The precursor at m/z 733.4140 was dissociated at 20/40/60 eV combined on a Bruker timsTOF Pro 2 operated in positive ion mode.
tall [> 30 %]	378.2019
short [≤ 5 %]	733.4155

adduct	[2M+Na]+
formula	C18H25N7O
